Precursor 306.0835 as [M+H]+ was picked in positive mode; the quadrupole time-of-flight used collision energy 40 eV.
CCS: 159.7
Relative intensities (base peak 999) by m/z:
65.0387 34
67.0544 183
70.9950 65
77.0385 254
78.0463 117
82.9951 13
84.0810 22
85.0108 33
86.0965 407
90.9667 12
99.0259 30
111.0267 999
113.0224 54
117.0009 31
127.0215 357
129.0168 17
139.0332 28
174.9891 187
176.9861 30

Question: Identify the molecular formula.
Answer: C12H19NO4S2
Question: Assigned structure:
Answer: Cc1cc(S(=O)(=O)N(CC(=O)O)CC(C)C)c(C)s1
